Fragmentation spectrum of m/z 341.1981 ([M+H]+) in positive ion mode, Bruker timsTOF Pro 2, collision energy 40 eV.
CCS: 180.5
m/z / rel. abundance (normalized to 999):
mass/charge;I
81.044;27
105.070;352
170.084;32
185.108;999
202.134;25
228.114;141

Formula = C19H24N4O2
Precursor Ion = C19H25N4O2+
Smiles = O=C(NCc1nccn1CCc1ccccc1)NC1CC2CCC1O2
